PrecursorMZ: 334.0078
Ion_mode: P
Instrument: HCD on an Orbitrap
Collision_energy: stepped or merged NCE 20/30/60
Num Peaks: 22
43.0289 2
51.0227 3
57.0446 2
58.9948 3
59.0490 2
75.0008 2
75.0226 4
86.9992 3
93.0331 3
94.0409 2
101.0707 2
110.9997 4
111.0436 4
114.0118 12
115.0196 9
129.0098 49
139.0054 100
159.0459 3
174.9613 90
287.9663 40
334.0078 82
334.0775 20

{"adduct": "[M+H]+", "neutral_mass": "333.0009", "precursor_ion": "C11H13ClN3O3S2+", "fragments": "287.9663 C9H7ClN3O2S2+; 174.9613 C6H4ClO2S+; 114.0118 C3H4N3S+", "neutral_losses": "C2H6O (ethanol) to 287.9663", "formula": "C11H12ClN3O3S2", "rdbe": "7", "groups": "sulfonamide, benzene ring, aryl chloride", "smiles": "C(C)OCc1nnc(NS(=O)(=O)c2ccc(Cl)cc2)s1"}
